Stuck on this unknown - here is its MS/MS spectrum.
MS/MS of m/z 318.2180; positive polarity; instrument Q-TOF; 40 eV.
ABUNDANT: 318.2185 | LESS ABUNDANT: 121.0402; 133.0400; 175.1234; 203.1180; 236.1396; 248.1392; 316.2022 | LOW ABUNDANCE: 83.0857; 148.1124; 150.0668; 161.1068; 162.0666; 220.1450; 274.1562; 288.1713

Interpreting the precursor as [M+H]+ gives M = 318.2180 - 1.0073, i.e. 317.2107 Da.
Only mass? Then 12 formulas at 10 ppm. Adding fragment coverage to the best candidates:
C18H27N3O2 +1.2 ppm, 100%
C13H28ClN7 +3.9 ppm, 80%
C11H24FN9O +6.1 ppm, 51%
Top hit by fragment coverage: C18H27N3O2 [+1.2 ppm, RDBE 7]
Candidate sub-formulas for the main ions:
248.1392 C13H18N3O2+, loss of C5H10
236.1396 C12H18N3O2+, loss of C6H10
203.1180 C12H15N2O+, loss of C6H13NO
175.1234 C11H15N2+, loss of C7H13NO2
150.0668 C7H8N3O+, loss of C11H20O
133.0400 C7H5N2O+, loss of C11H23NO
121.0402 C6H5N2O+, loss of C12H23NO
This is 2-(3-methylpiperidin-1-yl)-N-[(oxan-4-yl)methyl]pyridine-4-carboxamide (C18H27N3O2): CC1CCCN(c2cc(C(=O)NCC3CCOCC3)ccn2)C1
